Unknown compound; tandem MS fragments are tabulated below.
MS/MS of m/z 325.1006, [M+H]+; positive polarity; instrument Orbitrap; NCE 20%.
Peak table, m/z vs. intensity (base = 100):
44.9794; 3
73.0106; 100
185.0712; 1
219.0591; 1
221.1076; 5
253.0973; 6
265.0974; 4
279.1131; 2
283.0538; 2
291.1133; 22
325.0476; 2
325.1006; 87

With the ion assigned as [M+H]+, the free molecule has mass 325.1006 - 1.0073 = 324.0933.
The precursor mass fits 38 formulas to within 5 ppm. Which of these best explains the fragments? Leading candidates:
C9H18FN6O2PS -0.1 ppm, 100%
C18H16N2O2S +0.2 ppm, 100%
C10H17F5N2O2S +0.7 ppm, 98%
C8H14F2N8O2S +1.5 ppm, 100%
Tied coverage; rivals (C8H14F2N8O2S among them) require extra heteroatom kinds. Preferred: C18H16N2O2S, +0.2 ppm, RDBE 12.
Here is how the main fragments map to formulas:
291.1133 C18H15N2O2+, loss of hydrogen sulfide (H2S)
265.0974 C16H13N2O2+, loss of C2H4S
253.0973 C15H13N2O2+, loss of C3H4S
221.1076 C15H13N2+, loss of C3H4O2S
73.0106 C3H5S+, loss of C15H12N2O2
Likely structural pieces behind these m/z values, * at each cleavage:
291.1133 *CC(*)Cn1c(=O)n(CC(=O)c2ccccc2)c2ccccc21
265.0974 *Cn1c(=O)n(CC(=O)c2ccccc2)c2ccccc21
253.0973 *n1c(=O)n(CC(=O)c2ccccc2)c2ccccc21
73.0106 *CC1CS1
Thus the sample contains 1-(2-oxo-2-phenylethyl)-3-(2-thiiranylmethyl)-1,3-dihydro-2H-benzimidazol-2-one (C18H16N2O2S), drawn as O=c1n(CC(=O)c2ccccc2)c2ccccc2n1CC1CS1.
